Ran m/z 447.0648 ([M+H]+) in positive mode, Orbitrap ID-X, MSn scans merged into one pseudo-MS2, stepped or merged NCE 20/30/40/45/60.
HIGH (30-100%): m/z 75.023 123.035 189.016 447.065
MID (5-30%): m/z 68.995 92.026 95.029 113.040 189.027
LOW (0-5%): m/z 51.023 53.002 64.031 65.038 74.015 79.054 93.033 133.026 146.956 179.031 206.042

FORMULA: C18H17F3N2O4S2
SMILES: C12CC(CC1NS(=O)(=O)c1cccs1)N(C(=O)c1ccc(OC(F)(F)F)cc1)C2
